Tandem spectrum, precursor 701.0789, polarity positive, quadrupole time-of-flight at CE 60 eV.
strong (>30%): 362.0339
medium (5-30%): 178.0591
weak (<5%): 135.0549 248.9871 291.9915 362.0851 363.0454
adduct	[2M+Na]+
formula	C14H14ClN3O3S
smiles	O=C(CSc1ccccc1Cl)Nc1nnc(C2CCCO2)o1
